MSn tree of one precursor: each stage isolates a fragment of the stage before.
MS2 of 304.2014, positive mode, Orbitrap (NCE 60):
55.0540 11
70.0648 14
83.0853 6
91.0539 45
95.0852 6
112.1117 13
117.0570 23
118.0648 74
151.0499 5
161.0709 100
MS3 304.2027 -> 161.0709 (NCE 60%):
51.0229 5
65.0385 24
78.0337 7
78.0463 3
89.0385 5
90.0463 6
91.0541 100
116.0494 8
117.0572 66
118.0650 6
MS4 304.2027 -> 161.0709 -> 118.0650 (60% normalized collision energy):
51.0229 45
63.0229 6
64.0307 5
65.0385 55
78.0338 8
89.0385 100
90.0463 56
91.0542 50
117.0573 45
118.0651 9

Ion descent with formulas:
C17H26N3O2+ -(C8H17NO)-> C9H9N2O+ -(CHNO)-> C8H8N+
Which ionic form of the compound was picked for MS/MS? [M+H]+. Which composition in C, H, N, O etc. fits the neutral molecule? C17H25N3O2. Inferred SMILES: COC1CCN(C(=O)Nc2cccc(C3CC3)n2)CC1(C)C.
